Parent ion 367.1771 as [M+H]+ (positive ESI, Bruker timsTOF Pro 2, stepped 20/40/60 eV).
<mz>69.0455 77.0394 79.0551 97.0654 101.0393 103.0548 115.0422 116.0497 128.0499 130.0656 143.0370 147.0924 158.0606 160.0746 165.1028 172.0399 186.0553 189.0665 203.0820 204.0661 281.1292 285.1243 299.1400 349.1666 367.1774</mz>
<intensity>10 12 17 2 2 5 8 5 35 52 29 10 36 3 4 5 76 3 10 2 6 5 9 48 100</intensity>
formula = C20H22N4O3
name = rac-N-[(1R,2R)-2-hydroxy-4-[(1H-pyrazol-1-yl)methyl]cyclopentyl]-2-methoxyquinoline-4-carboxamide
smiles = COc1cc(C(=O)NC2CC(Cn3cccn3)CC2O)c2ccccc2n1
